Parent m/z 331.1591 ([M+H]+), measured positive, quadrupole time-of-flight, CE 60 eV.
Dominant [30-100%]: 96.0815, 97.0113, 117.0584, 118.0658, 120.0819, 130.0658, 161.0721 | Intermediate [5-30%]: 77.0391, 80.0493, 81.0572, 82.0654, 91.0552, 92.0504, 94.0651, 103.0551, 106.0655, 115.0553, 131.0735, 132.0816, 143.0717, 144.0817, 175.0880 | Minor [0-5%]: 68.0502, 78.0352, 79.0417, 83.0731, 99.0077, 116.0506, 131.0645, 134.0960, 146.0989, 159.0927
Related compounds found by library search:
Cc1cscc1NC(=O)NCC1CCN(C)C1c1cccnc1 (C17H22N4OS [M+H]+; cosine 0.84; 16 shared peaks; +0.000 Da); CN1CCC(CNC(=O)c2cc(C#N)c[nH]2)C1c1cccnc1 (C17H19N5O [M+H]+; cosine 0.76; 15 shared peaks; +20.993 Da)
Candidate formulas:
C11H21F3N4O4 (+1.0 ppm), C17H22N4OS (+1.2 ppm), C11H25Cl2FN6 (+5.0 ppm), C13H22N4O6 (-6.4 ppm); 47 CHNOPSFCl formulas within 10 ppm
MolecularFormula:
C17H22N4OS
Determine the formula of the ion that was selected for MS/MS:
C17H23N4OS+
Can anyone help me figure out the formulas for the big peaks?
120.0819 C8H10N+, 97.0113 C5H5S+, 96.0815 C6H10N+
Translate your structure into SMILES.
CN1CCC(CNC(=O)NCc2ccsc2)C1c1cccnc1
